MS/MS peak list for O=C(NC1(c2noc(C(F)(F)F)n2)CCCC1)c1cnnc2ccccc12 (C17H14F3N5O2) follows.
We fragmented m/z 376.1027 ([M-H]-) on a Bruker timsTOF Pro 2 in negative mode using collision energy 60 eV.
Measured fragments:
{"masses": [68.9960,86.9999,101.0398,114.0097,129.0459,136.9968,179.0225,190.0159,197.0471,226.0153],
 "heights": [38,21,45,2,43,100,2,3,19,4]}
